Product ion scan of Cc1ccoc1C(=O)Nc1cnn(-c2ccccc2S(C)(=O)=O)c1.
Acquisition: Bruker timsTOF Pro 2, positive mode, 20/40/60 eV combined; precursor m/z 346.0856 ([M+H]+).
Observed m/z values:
s > 30 %: m/z 109.029 [C6H5O2+]	346.087 [C16H16N3O4S+]
m 5–30 %: m/z 328.075 [C16H14N3O3S+]	264.044 [C11H10N3O3S+]
w ≤ 5 %: m/z 81.033 [C5H5O+]	83.049 [C5H7O+]	185.059	182.027	165.067	267.100 [C15H13N3O2+]	156.060
Collision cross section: 180.7
